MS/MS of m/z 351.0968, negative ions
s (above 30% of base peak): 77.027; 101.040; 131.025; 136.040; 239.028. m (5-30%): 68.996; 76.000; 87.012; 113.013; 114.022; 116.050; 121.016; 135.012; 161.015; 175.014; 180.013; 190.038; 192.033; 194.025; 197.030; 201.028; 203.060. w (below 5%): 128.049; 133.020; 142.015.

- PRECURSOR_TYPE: [M-H]-
- What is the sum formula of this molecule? C17H15F3N2O3
- Which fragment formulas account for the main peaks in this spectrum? 239.028 C10H5F2N2O3-, 101.040 C8H5-, 77.027 C5H3N-
- 2D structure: COC(=O)c1cc(C(=O)NC(Cc2ccccc2)C(F)(F)F)ccn1
- Which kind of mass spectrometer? Bruker timsTOF Pro 2
- Which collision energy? 60 eV
- CCS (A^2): 180.6
